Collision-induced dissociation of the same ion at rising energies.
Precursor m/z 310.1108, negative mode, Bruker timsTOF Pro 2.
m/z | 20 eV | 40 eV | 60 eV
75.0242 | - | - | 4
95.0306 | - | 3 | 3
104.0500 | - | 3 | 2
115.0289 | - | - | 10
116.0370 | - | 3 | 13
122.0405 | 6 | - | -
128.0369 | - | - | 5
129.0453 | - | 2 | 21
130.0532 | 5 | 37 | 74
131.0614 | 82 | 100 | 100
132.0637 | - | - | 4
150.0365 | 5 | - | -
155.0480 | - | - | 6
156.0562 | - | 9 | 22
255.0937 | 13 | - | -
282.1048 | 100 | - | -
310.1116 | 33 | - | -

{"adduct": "[M-H]-", "formula": "C16H14FN5O", "name": "N-[(3-fluorophenyl)methyl]-3-methyl-4-(1H-1,2,3,4-tetrazol-1-yl)benzamide", "smiles": "c1(F)cccc(CNC(=O)c2ccc(-n3cnnn3)c(C)c2)c1"}
